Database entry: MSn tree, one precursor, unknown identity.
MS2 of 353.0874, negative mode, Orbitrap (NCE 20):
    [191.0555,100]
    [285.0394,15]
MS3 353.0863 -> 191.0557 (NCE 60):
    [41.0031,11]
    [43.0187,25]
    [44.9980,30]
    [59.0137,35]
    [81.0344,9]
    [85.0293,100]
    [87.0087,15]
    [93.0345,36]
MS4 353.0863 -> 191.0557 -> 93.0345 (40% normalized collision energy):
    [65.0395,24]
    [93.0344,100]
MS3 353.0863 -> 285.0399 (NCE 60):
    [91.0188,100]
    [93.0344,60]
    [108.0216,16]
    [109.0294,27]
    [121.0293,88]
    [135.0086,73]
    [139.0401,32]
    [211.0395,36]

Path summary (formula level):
C16H17O9- -(C9H6O3)-> C7H11O6- -(CH6O5)-> C6H5O-
C16H17O9- -(CH8O3)-> C15H9O6-
ADDUCT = [M-H]-
FORMULA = C16H18O9
CLASS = Organic oxygen compounds > Organooxygen compounds > Alcohols and polyols
NAME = 1-Caffeoylquinic acid
SMILES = O=C(C=Cc1ccc(O)c(O)c1)OC1(C(=O)O)CC(O)C(O)C(O)C1
